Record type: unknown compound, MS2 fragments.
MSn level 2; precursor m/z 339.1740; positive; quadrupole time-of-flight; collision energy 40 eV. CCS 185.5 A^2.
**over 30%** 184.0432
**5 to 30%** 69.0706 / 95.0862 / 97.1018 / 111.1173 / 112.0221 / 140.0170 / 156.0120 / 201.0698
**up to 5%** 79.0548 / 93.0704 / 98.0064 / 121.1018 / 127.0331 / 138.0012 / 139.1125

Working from [M+H]+: M = 339.1740 - 1.0073 = 338.1667 Da.
42 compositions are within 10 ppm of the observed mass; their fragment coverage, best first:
C17H26N2O3S +0.9 ppm, 95%
C11H27N6O2PS +4.0 ppm, 94%
C10H23FN8O2S +5.5 ppm, 94%
C13H22N8OS +8.9 ppm, 39%
Fragment-based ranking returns C17H26N2O3S; error = +0.9 ppm, RDBE = 6.
Breaking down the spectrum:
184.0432 C8H10NO2S+, loss of C9H17NO
156.0120 C6H6NO2S+, loss of C11H21NO
112.0221 C5H6NS+, loss of C12H21NO3
111.1173 C8H15+, loss of C9H12N2O3S
97.1018 C7H13+, loss of C10H14N2O3S
95.0862 C7H11+, loss of C10H16N2O3S
69.0706 C5H9+, loss of C12H18N2O3S
Rough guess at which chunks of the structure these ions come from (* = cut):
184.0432 *Cc1nc(CC(=O)OCC)cs1
112.0221 *Cc1csc(C*)n1
111.1173 *CC1CCCCC1C
97.1018 *C1CCCCC1C
Match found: C17H26N2O3S / CCOC(=O)Cc1csc(CNC(=O)CC2CCCCC2C)n1
